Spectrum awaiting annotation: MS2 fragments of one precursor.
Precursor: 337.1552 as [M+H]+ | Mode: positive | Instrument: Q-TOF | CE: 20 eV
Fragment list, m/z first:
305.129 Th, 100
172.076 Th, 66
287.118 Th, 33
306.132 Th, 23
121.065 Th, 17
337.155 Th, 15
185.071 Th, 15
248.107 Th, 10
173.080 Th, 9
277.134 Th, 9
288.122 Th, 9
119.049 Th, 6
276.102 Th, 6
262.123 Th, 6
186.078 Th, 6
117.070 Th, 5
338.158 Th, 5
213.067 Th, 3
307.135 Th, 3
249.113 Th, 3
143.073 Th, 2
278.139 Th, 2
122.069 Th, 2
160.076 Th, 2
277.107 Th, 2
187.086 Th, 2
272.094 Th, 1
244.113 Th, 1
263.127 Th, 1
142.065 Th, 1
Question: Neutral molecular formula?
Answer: C20H20N2O3
Question: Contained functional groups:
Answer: amide; methoxy; benzene ring
Question: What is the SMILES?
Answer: COC(C(=O)NCc1ncc(-c2ccc(C)cc2)o1)c1ccccc1
